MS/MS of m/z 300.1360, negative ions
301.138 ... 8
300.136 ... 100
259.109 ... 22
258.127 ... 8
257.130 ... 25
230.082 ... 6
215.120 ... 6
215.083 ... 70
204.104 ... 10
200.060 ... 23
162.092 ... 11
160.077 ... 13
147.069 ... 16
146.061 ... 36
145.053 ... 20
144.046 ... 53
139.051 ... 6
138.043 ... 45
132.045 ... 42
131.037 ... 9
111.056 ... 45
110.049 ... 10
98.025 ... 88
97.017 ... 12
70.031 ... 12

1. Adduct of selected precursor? [M-H]-
2. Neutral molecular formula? C16H19N3O3
3. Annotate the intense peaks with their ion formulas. 144.046 C9H6NO-; 138.043 C6H6N2O2-; 111.056 C5H7N2O-
4. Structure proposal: COc1cccc2c1CCN(C(=O)Nc1c(C)noc1C)C2
5. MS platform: Bruker timsTOF Pro 2
6. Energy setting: stepped 20/40/60 eV
7. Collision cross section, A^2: 178.3
